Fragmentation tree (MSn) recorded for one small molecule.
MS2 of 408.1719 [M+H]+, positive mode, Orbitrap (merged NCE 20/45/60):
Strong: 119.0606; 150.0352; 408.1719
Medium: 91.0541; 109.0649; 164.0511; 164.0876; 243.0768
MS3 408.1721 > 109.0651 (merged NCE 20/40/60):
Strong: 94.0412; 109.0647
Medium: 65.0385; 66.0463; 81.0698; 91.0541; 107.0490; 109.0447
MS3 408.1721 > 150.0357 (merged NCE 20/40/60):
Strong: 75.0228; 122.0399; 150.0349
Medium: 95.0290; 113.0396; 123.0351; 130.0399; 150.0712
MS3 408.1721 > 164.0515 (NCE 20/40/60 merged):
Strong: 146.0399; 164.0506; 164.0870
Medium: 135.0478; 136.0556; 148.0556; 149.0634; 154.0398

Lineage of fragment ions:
C23H23FN3O3+ -(C15H18N2O2)-> C8H5FNO+
C23H23FN3O3+ -(C14H16N2O2)-> C9H7FNO+
State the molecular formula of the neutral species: C23H22FN3O3
Resolved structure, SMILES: COc1cc(=O)n(-c2ccccc2C)nc1C(=O)N1c2ccc(F)cc2CCC1C
